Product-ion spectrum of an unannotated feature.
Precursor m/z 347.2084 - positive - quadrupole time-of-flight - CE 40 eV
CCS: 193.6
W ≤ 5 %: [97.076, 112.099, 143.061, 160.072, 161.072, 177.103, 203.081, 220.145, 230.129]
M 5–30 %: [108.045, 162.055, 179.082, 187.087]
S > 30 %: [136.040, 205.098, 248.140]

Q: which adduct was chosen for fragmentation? [M+H]+
Neutral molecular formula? C18H26N4O3
Structure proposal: Cc1cc(C(=O)N2CCN(C(C)C(=O)N3CCCC3)CC2)cc(O)n1
